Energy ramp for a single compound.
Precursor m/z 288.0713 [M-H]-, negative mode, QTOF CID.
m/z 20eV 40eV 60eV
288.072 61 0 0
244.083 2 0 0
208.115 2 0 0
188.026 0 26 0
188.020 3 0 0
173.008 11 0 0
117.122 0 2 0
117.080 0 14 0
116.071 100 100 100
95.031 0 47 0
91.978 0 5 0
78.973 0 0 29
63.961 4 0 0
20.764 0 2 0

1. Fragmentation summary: 173.008 C7H6FO2S-; 117.080 C5H11NO2-; 116.071 C5H10NO2-; 95.031 C6H4F-; 78.973 HNO2S-
2. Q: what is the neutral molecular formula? C12H16FNO4S
3. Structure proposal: C(c1ccc(F)cc1)S(=O)(=O)NC(C(=O)O)C(C)C
